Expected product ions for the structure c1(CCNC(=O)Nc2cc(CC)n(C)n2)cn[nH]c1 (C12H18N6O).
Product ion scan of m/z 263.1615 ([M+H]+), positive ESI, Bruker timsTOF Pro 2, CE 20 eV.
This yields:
**Mid (5 to 30%)** 112.0878 [C5H10N3+] 169.1092 [C7H13N4O+]
**High (over 30%)** 95.0612 [C5H7N2+] 126.1033 [C6H12N3+] 152.0826 [C7H10N3O+] 263.1620 [C12H19N6O+]
